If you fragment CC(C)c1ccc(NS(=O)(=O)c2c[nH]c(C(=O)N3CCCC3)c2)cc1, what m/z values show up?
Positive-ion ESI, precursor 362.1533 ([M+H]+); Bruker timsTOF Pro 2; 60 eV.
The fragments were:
70.065 (46, C4H8N+), 72.081 (49, C4H10N+), 77.039 (8, C6H5+), 91.054 (24, C7H7+), 93.021 (17, C5H3NO+), 93.057 (12, C6H7N+), 94.029 (89, C5H4NO+), 94.065 (7, C6H8N+), 98.060 (27, C5H8NO+), 103.055 (8, C8H7+), 106.065 (7), 107.086 (11, C8H11+), 108.068 (7, C6H8N2+), 118.066 (21, C8H8N+), 119.073 (23, C8H9N+), 120.081 (100, C8H10N+), 124.076 (7), 134.097 (8, C9H12N+), 164.095 (55, C9H12N2O+), 179.081 (7)
Ion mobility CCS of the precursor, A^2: 191.4
